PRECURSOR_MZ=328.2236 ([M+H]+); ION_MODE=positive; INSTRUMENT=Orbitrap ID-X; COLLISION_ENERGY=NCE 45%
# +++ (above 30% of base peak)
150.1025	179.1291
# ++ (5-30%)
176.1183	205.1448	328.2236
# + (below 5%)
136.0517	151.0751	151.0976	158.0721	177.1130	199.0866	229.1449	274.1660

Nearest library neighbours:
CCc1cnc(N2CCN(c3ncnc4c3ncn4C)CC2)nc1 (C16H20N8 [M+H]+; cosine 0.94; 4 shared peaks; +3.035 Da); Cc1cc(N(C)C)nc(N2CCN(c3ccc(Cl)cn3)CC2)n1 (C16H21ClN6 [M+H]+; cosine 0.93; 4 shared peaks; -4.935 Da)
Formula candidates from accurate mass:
C14H31F2N3OS (+2.2 ppm), C17H25N7 (-2.5 ppm), C19H28F3N (-3.2 ppm), C10H30N7O3P (+4.7 ppm); 8 CHNOPSFCl formulas within 5 ppm
What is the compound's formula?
C17H25N7
Candidate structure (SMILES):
CCNc1cc(C)nc(N2CCN(c3ncc(CC)cn3)CC2)n1
